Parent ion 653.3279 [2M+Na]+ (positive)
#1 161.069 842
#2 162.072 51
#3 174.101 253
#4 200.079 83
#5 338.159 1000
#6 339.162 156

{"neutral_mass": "315.1695", "formula": "C16H21N5O2", "smiles": "c1(C)ccc(OC)c(NC(=O)NCc2cc(C3CC3)n(C)n2)n1", "instrument": "Bruker timsTOF Pro 2", "collision_energy": "40 eV", "ccs": "266.4"}
